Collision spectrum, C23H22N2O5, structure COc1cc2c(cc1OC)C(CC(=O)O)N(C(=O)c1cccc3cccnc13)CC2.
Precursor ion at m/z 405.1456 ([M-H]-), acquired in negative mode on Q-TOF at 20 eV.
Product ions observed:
strong (>30%): 361.156 [C22H21N2O3-] 405.146 [C23H21N2O5-]
medium (5-30%): 128.050 [C9H6N-] 162.069 [C10H10O2-] 177.092 [C11H13O2-]
weak (<5%): 142.066 [C10H8N-] 232.098 [C13H14NO3-]
CCS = 199.3
